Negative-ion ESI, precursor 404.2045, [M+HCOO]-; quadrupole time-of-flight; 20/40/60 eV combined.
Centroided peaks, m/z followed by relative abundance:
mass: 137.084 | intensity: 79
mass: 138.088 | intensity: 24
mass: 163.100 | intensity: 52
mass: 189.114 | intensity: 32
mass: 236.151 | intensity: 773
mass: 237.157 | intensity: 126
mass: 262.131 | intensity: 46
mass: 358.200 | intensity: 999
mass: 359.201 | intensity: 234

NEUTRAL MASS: 359.2070
FRAGMENTS: 358.200 C17H24N7O2-, 262.131 C12H16N5O2-, 236.151 C11H18N5O-, 163.100 C8H11N4-, 137.084 C6H9N4-
NEUTRAL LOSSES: CH2O2 (formic acid from the adduct) to 358.200
FORMULA: C17H25N7O2
RDBE: 9
SMILES: CN(C)c1cc(NC2COCCC2NC(=O)Cc2cnn(C)c2)ncn1
